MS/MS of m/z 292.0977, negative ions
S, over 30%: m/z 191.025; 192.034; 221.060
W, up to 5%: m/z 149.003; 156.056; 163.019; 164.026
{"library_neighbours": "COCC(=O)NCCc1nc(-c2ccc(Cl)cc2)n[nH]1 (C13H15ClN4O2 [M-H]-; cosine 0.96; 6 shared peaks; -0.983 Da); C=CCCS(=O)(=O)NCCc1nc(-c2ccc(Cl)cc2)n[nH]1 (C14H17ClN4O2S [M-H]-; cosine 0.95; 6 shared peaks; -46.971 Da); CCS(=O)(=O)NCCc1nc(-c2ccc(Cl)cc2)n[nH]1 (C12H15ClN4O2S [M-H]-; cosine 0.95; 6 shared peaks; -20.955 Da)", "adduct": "[M-H]-", "formula": "C13H16ClN5O", "precursor_ion": "C13H15ClN5O-", "fragments": "221.060 C10H10ClN4-, 192.034 C9H7ClN3-, 156.056 C9H6N3-", "smiles": "C(=O)(NCC)NCCc1nc(-c2ccc(Cl)cc2)n[nH]1", "instrument": "Bruker timsTOF Pro 2", "collision_energy": "40 eV", "ccs": "172.2"}
